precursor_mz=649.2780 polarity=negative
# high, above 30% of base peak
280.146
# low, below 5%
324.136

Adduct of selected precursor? [2M-H]-
Based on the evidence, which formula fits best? C18H19N3O3
Major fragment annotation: 280.146 C17H18N3O-
Q: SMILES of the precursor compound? CC(C(=O)O)c1cccc(NC(=O)C2CCc3ncncc3C2)c1
Instrument: Bruker timsTOF Pro 2
Collision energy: 40 eV
Collision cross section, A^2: 248.8
